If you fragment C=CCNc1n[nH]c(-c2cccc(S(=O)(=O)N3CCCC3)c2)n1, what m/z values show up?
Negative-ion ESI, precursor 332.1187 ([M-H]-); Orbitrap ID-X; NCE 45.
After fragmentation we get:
[102.035,13]|[134.027,4] (C4H8NO2S-)|[165.996,100] (C7H4NO2S-)|[198.090,44] (C11H10N4-)|[201.078,5]|[230.080,9]|[291.079,8] (C12H13N5O2S-)|[332.118,2] (C15H18N5O2S-)
